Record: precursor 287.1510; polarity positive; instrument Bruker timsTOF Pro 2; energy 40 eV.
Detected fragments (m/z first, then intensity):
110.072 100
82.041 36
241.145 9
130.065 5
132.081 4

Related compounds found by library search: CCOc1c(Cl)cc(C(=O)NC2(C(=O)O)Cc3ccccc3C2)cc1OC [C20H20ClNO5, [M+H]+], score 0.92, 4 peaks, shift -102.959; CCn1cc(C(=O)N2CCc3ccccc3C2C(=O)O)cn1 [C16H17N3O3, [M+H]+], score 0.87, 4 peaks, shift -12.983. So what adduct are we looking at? [M+H]+. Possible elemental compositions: C15H18N4O2 (+2.6 ppm), C14H23ClN2O2 (-3.8 ppm), C10H18F4N4O (+7.2 ppm), C11H24ClFN2O3 (-7.8 ppm), C12H22N4O2S (-9.2 ppm); 22 CHNOPSFCl formulas within 10 ppm. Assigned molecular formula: C15H18N4O2. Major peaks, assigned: 241.145 C14H17N4+, 132.081 C9H10N+, 130.065 C9H8N+, 110.072 C5H8N3+, 82.041 C3H4N3+. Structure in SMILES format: CCn1cc(CN2CCc3ccccc3C2C(=O)O)nn1. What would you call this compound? 2-[(1-ethyl-1H-1,2,3-triazol-4-yl)methyl]-1,2,3,4-tetrahydroisoquinoline-1-carboxylic acid.
